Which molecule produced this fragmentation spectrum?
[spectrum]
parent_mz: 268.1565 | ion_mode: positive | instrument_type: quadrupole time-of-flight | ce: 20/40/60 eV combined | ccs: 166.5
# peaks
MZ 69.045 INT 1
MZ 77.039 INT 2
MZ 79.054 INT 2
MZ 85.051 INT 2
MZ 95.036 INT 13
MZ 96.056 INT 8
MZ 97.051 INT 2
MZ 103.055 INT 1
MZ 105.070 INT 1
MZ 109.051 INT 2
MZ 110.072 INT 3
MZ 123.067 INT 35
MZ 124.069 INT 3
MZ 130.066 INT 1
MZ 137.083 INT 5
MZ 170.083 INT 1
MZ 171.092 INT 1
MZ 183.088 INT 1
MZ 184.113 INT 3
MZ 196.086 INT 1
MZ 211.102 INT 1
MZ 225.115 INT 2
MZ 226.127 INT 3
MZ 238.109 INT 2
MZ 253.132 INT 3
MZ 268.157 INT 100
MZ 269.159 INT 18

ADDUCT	[M+H]+
NEUTRAL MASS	267.1484
PRECURSOR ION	C15H18N5+
FRAGMENTS	253.132 C14H15N5+
NEUTRAL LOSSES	CH3 (a methyl radical) to 253.132
DIAGNOSTIC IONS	77.039 = phenyl
FORMULA	C15H17N5
RDBE	10
GROUPS	aniline nitrogen; benzene ring; pyrimidine
SMILES	CCc1ccc(Nc2cc(CC)nc3ncnn23)cc1
